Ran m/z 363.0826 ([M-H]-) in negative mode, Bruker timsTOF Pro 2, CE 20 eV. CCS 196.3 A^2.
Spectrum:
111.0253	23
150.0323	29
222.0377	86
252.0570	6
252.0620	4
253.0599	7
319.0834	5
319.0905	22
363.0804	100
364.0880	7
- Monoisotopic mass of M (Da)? 364.0893
- Precursor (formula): C17H16FN2O4S-
- For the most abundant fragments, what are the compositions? 319.0905 C16H16FN2O2S-; 252.0570 C11H12N2O3S-; 111.0253 C6H4FO-
- what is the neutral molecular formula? C17H17FN2O4S
- Substructures: carboxylic acid; amide; benzene ring; pyrrolidine; thiazole; aryl fluoride
- Give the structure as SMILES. Cc1nc(COc2ccc(F)cc2)sc1C(=O)N1CCC(C(=O)O)C1
